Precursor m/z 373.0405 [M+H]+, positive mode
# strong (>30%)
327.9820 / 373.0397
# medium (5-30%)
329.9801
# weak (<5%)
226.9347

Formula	C14H17BrN2O5
Fragments	327.9820 C12H11BrNO5+
Smiles	N(CCN(C)C)(CC(=O)O)C(=O)c1cc(Br)c2c(c1)OCO2
Name	2-[1-(7-bromo-1,3-dioxaindan-5-yl)-N-[2-(dimethylamino)ethyl]formamido]acetic acid
Instrument	Bruker timsTOF Pro 2
Collision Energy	20 eV
Ccs	176.9
